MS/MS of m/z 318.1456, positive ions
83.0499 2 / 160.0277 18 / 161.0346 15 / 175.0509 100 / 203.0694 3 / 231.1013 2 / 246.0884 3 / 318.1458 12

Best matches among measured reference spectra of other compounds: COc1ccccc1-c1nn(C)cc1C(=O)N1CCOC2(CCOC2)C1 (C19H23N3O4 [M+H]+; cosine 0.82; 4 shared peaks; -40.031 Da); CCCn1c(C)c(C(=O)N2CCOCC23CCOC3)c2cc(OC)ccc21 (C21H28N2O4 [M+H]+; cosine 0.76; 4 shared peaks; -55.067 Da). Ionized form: [M+H]+. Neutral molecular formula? C16H19N3O4. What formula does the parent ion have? C16H20N3O4+. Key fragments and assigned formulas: 175.0509 C9H7N2O2+; 161.0346 C8H5N2O2+; 160.0277 C8H4N2O2+. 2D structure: COc1cccn2ncc(C(=O)N3CCOCC34CCOC4)c12. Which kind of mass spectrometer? Bruker timsTOF Pro 2. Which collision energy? 40 eV. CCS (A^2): 167.8.
